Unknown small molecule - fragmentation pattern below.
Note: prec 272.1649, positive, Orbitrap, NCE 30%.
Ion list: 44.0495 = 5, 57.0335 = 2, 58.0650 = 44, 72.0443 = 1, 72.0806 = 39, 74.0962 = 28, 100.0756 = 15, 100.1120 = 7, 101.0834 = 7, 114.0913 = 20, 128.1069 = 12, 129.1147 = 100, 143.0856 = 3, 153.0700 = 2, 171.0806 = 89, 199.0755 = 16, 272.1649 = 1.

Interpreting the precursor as [M+H]+ gives M = 272.1649 - 1.0073, i.e. 271.1576 Da.
There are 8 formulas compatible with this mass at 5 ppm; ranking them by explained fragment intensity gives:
C8H23FN5O2P +1.0 ppm, 100%
C17H21NO2 +1.5 ppm, 100%
C9H23ClFN5O +0.4 ppm, 86%
C14H22FNO3 -2.8 ppm, 72%
C7H19F2N7O2 +2.9 ppm, 72%
Equal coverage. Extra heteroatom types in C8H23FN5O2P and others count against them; C17H21NO2 stands (+1.5 ppm, RDBE 8).
Fragment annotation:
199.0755 C13H11O2+, loss of diethylamine (C4H11N)
171.0806 C12H11O+, loss of C5H11NO
129.1147 C7H15NO+, loss of C10H7O
128.1069 C7H14NO+, loss of C10H8O
114.0913 C6H12NO+, loss of C11H10O
100.0756 C5H10NO+, loss of C12H12O
74.0962 C4H12N+, loss of C13H10O2
72.0806 C4H10N+, loss of C13H12O2
58.0650 C3H8N+, loss of C14H14O2
Q: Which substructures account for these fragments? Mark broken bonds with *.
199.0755 *C(=O)C(C)Oc1cccc2ccccc12
171.0806 *C(C)Oc1cccc2ccccc12
129.1147 *C(C)C(=O)N(CC)CC
128.1069 *C(C)C(=O)N(CC)CC
Class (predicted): Benzenoids > Naphthalenes
Result: Napropamide | C17H21NO2 | CCN(CC)C(=O)C(C)Oc1cccc2ccccc12
